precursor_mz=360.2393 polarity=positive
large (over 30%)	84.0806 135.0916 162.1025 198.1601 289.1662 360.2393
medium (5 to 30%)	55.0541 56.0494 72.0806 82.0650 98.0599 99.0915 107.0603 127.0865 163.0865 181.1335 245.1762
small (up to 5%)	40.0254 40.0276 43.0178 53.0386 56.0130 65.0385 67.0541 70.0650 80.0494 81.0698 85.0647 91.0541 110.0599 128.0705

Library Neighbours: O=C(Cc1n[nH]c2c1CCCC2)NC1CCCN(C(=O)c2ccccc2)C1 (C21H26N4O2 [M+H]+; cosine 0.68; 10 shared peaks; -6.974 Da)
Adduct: [M+H]+
Candidate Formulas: C19H29N5O2 (-0.3 ppm), C10H31FN9O2P (-0.6 ppm), C19H37NOS2 (+1.0 ppm), C14H30ClN9 (+2.1 ppm), C17H34N3O3P (-4.9 ppm); 11 CHNOPSFCl formulas within 5 ppm
Formula: C19H29N5O2
Diagnostic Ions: 84.0806 = tetrahydropyridinium (piperidine type)
Smiles: O=C(Cc1n[nH]c2c1CCCC2)NC1CCCN(C(=O)N2CCCC2)C1
Instrument: Orbitrap ID-X, MSn scans merged into one pseudo-MS2
Collision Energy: NCE 20/30/40/60 merged
